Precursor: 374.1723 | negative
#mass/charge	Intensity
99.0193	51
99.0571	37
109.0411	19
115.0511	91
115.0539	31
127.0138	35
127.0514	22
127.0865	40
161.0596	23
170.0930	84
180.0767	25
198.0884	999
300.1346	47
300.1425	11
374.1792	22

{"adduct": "[M-H]-", "formula": "C19H25N3O5", "precursor_ion": "C19H24N3O5-", "smiles": "CCN1CCN(CC(=O)NC(CC(=O)OC)c2ccc(C)cc2)C(=O)C1=O", "instrument": "Bruker timsTOF Pro 2", "collision_energy": "20/40/60 eV combined", "ccs": "195.4"}
